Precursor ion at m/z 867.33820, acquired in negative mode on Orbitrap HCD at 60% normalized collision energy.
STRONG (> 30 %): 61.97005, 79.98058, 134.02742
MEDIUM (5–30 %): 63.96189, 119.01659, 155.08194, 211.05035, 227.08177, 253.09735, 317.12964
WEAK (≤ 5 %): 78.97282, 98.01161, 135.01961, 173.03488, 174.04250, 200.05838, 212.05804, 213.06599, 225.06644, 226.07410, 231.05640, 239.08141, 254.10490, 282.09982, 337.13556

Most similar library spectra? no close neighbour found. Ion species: [M-H]-. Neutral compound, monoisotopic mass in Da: 868.3453. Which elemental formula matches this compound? C40H52F4N6O9S. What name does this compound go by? Voxilaprevir. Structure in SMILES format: CCC1C2CN(C(=O)C(C(C)(C)C)NC(=O)OC3CC3CCCCC(F)(F)c3nc4ccc(OC)cc4nc3O2)C1C(=O)NC1(C(=O)NS(=O)(=O)C2(C)CC2)CC1C(F)F.
